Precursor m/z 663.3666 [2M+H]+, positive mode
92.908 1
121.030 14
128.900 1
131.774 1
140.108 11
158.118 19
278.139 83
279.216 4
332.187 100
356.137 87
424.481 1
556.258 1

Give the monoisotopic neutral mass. 331.1784. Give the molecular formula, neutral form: C19H25NO4. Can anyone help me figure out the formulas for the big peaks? 332.187 C19H26NO4+; 278.139 C15H20NO4+; 158.118 C8H16NO2+; 140.108 C8H14NO+; 121.030 C7H5O2+. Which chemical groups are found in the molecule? carboxylic acid, amide, benzene ring, piperidine. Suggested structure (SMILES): O=C(O)CCC1CCCN(C(=O)c2ccccc2OCC2CC2)C1. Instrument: Bruker timsTOF Pro 2. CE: 20/40/60 eV combined. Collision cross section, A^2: 240.3.
